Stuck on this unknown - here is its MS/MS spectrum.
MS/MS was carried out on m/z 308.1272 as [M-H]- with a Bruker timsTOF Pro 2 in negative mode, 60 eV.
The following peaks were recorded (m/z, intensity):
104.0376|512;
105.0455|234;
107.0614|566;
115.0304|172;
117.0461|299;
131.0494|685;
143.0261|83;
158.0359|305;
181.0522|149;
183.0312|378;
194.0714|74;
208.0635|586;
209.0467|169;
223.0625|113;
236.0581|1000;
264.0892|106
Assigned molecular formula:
C15H15N7O
Structure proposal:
Cn1nnnc1-c1cccc(NC(=O)c2n[nH]c3c2CCC3)c1
